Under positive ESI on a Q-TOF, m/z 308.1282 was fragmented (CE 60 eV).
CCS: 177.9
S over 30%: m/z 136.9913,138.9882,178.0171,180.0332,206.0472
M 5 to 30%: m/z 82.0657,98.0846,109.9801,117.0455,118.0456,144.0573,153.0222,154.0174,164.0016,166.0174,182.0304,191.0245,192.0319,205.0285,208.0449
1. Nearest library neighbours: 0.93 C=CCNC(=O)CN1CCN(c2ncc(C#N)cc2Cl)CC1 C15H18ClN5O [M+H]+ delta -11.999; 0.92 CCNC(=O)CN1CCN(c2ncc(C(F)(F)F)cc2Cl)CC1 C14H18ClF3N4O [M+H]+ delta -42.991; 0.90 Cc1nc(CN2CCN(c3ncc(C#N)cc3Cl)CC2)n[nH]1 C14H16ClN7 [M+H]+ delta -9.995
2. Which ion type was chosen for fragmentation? [M+H]+
3. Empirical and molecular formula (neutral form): C14H18ClN5O
4. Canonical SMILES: N1(c2ncc(C#N)cc2Cl)CCN(CC(=O)NCC)CC1
